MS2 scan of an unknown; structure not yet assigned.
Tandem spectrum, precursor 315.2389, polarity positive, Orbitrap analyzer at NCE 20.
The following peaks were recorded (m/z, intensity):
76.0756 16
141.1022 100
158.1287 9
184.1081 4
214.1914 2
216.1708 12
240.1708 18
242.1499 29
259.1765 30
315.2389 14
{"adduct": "[M+H]+", "neutral_mass": "314.2318", "precursor_ion": "C15H31N4O3+", "fragments": "259.1765 C11H23N4O3+, 242.1499 C11H20N3O3+, 141.1022 C7H13N2O+", "neutral_losses": "C4H8 (butene) to 259.1765", "formula": "C15H30N4O3", "rdbe": "3", "groups": "methoxy, urea, piperidine", "smiles": "COCCNC(=O)NCC1CCN(C(=O)NC(C)(C)C)CC1"}
